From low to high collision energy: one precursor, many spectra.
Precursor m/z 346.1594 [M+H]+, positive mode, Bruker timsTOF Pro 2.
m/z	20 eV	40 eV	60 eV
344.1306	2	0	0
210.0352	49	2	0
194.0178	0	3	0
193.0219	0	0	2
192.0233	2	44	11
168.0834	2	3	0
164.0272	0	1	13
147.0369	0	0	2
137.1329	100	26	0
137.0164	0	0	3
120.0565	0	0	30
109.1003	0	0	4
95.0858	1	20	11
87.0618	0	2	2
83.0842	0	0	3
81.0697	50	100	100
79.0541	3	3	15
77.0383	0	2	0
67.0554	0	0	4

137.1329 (C10H17+) rules the low-energy spectrum, and 81.0697 (C6H9+) rules the high-energy one.
FRAGMENTS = 192.0233 C8H6N3OS+, 137.1329 C10H17+, 95.0858 C7H11+, 81.0697 C6H9+, 79.0541 C6H7+
FORMULA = C18H23N3O2S
SMILES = Cn1cc(-c2nc(C(=O)OC3CC4CCC3(C)C4(C)C)cs2)cn1
